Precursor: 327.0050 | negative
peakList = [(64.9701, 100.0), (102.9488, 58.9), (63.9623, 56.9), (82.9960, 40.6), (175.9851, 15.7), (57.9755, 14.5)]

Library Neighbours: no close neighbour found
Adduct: [M-H]-
Neutral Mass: 328.0122
Formula: C11H12N4O2S3
Fragments: 82.9960 C4H3S-, 64.9701 HO2S-, 63.9623 O2S-
Name: 2,6-DIMETHYL-N-[(THIOPHEN-2-YL)METHYL]IMIDAZO[2,1-B][1,3,4]THIADIAZOLE-5-SULFONAMIDE
Smiles: Cc1nn2c(S(=O)(=O)NCc3cccs3)c(C)nc2s1
Instrument: Orbitrap ID-X
Collision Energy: NCE 60
